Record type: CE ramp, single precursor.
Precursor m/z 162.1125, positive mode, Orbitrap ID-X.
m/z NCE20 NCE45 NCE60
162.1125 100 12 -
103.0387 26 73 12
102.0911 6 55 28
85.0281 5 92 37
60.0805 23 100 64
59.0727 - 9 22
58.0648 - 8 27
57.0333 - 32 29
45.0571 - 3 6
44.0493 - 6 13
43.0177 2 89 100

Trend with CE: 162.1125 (C7H16NO3+) dominant early, 43.0177 (C2H3O+) dominant late.
What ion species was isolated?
[M]+
Empirical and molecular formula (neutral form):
C7H16NO3+
2D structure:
C[N+](C)(C)CC(O)CC(=O)O
Identify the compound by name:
L-carnitine
Found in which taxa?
Homo sapiens, Caenorhabditis elegans
